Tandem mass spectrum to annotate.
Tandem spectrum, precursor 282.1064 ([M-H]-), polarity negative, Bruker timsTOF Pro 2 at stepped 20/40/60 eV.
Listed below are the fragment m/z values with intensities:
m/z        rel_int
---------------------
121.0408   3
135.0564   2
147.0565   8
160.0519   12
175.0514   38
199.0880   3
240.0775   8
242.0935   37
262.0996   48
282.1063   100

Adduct [M-H]- -> M = 282.1064 + 1.0073 = 283.1137 Da
Candidate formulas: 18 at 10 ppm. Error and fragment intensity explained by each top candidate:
C13H15F2N3O2 +1.6 ppm, 72%
C8H16ClF2N7 +4.6 ppm, 45%
C7H18ClN7O3 -8.1 ppm, 37%
Going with C13H15F2N3O2 here - most fragments fit it, +1.6 ppm off, RDBE 7.
Consistent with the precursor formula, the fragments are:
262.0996 C13H13FN3O2-, loss of hydrogen fluoride (FH)
242.0935 C13H12N3O2-, loss of F2H2
175.0514 C9H7N2O2-, loss of C4H7F2N
160.0519 C8H6N3O-, loss of C5H8F2O
147.0565 C8H7N2O-, loss of C5H7F2NO
Fragmentation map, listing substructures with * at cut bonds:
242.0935 *C(*)C1CCCN1C(=O)c1cc(=O)[nH]c(C2CC2)n1
Hence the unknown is O=C(c1cc(=O)[nH]c(C2CC2)n1)N1CCCC1C(F)F, corresponding to C13H15F2N3O2.
